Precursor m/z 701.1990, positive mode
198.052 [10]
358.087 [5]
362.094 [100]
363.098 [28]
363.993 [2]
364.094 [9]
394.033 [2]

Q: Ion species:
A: [2M+Na]+
Q: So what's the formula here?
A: C18H17N3O2S
Q: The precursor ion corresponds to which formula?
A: C36H34N6NaO4S2+
Q: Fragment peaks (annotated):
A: 198.052 C10H9NNaO2+
Q: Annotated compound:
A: N-{[(4-methyl-1,3-benzothiazol-2-yl)carbamoyl]methyl}-2-phenylacetamide
Q: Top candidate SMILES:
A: Cc1cccc2sc(NC(=O)CNC(=O)Cc3ccccc3)nc12
Q: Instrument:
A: Bruker timsTOF Pro 2
Q: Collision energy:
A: 40 eV
Q: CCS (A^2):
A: 248.8
